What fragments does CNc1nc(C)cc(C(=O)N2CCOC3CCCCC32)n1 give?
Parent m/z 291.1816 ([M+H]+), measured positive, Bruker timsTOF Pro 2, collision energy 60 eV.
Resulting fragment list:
66.0222 4
68.0503 7 C4H6N+
77.0389 2 C6H5+
78.0347 11 C5H4N+
79.0551 3 C6H7+
80.0503 9 C5H6N+
81.0456 69
82.0412 2
93.0454 6 C5H5N2+
95.0612 100 C5H7N2+
97.0771 4
105.0458 7 C6H5N2+
107.0489 2 C7H7O+
107.0615 2 C6H7N2+
109.0642 2 C7H9O+
122.0720 36 C6H8N3+
124.0877 17 C6H10N3+
149.0831 10 C7H9N4+
CCS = 176.8
